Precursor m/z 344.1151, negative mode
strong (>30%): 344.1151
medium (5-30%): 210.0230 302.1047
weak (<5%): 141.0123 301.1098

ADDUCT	[M-H]-
CANDIDATE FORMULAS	C19H15N5O2 (-0.6 ppm), C13H22F3NO4S (+0.6 ppm), C13H20ClF4N3O (-2.1 ppm), C18H19NO6 (+3.3 ppm), C12H21F2NO8 (-3.3 ppm); 32 CHNOPSFCl formulas within 5 ppm
FORMULA	C19H15N5O2
PRECURSOR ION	C19H14N5O2-
NEUTRAL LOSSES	C2H2O (ketene) to 302.1047
RDBE	15
SMILES	CC(=O)Nc1cccc(-c2nc(-c3cccc(-c4ccn[nH]4)c3)no2)c1
NAME	N-(3-{3-[3-(1H-PYRAZOL-5-YL)PHENYL]-1,2,4-OXADIAZOL-5-YL}PHENYL)ACETAMIDE
INSTRUMENT	Orbitrap ID-X
COLLISION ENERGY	NCE 20%
